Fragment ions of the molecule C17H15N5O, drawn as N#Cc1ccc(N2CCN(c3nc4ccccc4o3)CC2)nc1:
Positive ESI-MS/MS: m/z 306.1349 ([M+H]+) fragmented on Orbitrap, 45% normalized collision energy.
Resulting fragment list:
strong (>30%): 146.0710 [C8H8N3+] 161.0707 [C9H9N2O+] 172.0867 [C10H10N3+]
medium (5-30%): 121.0393 134.0598
weak (<5%): 114.0910 119.0602 [C7H7N2+] 144.0558 [C8H6N3+] 148.0502 157.0632 [C9H7N3+] 173.0820 [C9H9N4+] 263.0921 [C15H11N4O+] 306.1342 [C17H16N5O+]
